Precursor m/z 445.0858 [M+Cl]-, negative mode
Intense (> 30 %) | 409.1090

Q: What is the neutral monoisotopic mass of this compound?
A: 410.1161
Q: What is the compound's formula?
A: C19H18N6O3S
Q: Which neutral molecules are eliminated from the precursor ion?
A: ClH (hydrogen chloride) to 409.1090
Q: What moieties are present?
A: amide, benzene ring, pyridine, thiazole
Q: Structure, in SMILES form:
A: NC(=O)CCNC(=O)c1ccc(NC(=O)c2csc(Nc3ccccn3)n2)cc1
Q: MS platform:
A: Orbitrap ID-X
Q: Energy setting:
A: NCE 20
